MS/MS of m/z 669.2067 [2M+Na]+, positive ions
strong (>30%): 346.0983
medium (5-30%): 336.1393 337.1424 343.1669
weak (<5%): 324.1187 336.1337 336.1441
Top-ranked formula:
C15H15F2N3O3
Which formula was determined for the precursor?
C30H30F4N6NaO6+
Instrument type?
Bruker timsTOF Pro 2
Which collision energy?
20 eV
CCS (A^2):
243.9
